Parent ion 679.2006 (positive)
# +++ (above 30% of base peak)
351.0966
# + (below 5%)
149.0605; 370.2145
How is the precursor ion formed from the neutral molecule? [2M+Na]+. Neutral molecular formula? C17H16N2O5. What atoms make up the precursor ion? C34H32N4NaO10+. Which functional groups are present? ester, amide, methoxy, benzene ring, pyridine. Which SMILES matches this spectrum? COC(=O)c1ccc(C(=O)NCc2cccc3c2OCCO3)nc1. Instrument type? Bruker timsTOF Pro 2. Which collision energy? 40 eV. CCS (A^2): 254.4.
